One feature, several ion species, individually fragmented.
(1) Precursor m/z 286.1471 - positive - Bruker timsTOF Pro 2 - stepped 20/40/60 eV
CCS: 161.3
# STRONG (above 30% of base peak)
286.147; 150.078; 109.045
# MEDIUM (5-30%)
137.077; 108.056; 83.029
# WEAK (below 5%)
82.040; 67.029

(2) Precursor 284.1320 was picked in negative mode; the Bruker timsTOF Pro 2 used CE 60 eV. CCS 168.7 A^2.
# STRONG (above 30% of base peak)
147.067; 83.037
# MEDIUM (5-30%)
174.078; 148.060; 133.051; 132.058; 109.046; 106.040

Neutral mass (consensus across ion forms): 285.1398 from 286.1471 as [M+H]+; 285.1393 from 284.1320 as [M-H]-
1. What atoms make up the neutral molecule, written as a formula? C15H16FN5
2. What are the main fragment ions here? from the [M-H]- precursor, 174.078 C8H8N5-, 148.060 C6H6N5-, 147.067 C7H7N4-, 133.051 C6H5N4-, 109.046 C7H6F-
3. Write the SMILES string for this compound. Cc1cc(NC(C)Cc2ccc(F)cc2)n2ncnc2n1
4. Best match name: N-[1-(4-fluorophenyl)propan-2-yl]-5-methyl-[1,2,4]triazolo[1,5-a]pyrimidin-7-amine
